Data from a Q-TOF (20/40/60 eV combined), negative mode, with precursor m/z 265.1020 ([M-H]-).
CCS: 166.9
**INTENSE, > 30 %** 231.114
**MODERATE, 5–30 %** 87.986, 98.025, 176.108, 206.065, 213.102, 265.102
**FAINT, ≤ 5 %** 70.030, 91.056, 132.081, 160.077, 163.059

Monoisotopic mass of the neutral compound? 266.1089. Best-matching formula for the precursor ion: C13H17N2O2S-. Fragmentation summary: 206.065 C11H12NOS-, 176.108 C11H14NO-, 132.081 C9H10N-, 91.056 C7H7-, 87.986 C2H2NOS-. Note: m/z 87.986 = C2H2NOS-. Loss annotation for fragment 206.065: C2H5NO. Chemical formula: C13H18N2O2S. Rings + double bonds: 6. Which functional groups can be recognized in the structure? amide; thioether; benzene ring. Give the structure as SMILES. Cc1ccc(C(C)NC(=O)CSCC(N)=O)cc1.
